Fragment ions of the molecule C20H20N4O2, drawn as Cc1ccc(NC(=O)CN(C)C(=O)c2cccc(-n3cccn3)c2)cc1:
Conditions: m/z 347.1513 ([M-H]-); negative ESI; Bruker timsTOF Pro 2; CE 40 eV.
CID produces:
106.0654 | 0.449 (C7H8N-); 143.0613 | 0.940 (C9H7N2-); 185.0720 | 0.362 (C11H9N2O-); 187.0881 | 1.000 (C11H11N2O-); 188.0596 | 0.312 (C10H8N2O2-); 197.0596 | 0.300; 199.0757 | 0.315; 225.0543 | 0.240 (C12H7N3O2-)
CCS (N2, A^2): 198.1
